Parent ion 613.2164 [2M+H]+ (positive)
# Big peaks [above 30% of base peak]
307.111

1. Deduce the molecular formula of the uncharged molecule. C15H18N2O3S
2. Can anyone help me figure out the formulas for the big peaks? 307.111 C15H19N2O3S+
3. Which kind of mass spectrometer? Bruker timsTOF Pro 2
4. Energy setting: 40 eV
5. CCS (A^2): 270.4
